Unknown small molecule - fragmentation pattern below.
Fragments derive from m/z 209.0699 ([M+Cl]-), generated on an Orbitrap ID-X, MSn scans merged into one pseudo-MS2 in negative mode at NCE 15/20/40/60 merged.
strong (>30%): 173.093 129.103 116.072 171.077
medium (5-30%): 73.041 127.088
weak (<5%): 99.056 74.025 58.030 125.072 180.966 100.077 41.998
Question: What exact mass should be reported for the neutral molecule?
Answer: 174.1004
Question: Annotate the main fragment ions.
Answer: 173.093 C7H13N2O3-; 129.103 C6H13N2O-; 127.088 C6H11N2O-; 116.072 C5H10NO2-; 73.041 C2H5N2O-
Question: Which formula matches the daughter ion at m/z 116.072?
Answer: C5H10NO2-
Question: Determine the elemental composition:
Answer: C7H14N2O3
Question: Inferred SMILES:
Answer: C(C)(C)C(NC(=O)CN)C(=O)O
Question: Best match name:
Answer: Glycyl-L-valine
